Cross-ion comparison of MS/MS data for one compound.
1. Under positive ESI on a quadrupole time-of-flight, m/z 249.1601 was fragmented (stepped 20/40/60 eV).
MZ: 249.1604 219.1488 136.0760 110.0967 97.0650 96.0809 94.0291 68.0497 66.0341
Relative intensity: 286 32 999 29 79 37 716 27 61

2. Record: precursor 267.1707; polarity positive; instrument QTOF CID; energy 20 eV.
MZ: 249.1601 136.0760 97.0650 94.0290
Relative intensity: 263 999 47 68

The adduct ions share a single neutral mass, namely 266.1634 from 249.1601 as [M+H-H2O]+, 266.1634 from 267.1707 as [M+H]+.
What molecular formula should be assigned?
C14H22N2O3
Q: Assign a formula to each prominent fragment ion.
from the [M+H]+ precursor, 249.1601 C14H21N2O2+; 136.0760 C8H10NO+; 97.0650 C6H9O+; 94.0290 C5H4NO+
Identify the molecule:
N-[(4-hydroxyoxan-4-yl)methyl]-1-(propan-2-yl)-1H-pyrrole-2-carboxamide
Predicted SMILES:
CC(C)n1cccc1C(=O)NCC1(O)CCOCC1
